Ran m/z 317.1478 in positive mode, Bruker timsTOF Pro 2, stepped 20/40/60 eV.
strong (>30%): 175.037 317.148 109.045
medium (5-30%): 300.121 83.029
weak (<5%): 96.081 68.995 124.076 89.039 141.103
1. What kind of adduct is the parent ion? [M+H]+
2. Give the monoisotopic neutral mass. 316.1399
3. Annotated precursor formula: C15H20F3N2O2+
4. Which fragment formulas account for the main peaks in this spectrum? 300.121 C15H17F3NO2+; 175.037 C8H6F3O+; 96.081 C6H10N+; 68.995 CF3+
5. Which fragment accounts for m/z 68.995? CF3+
6. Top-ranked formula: C15H19F3N2O2
7. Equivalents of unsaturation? 6
8. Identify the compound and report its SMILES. NC(=O)CC1CCCN(Cc2cccc(OC(F)(F)F)c2)C1
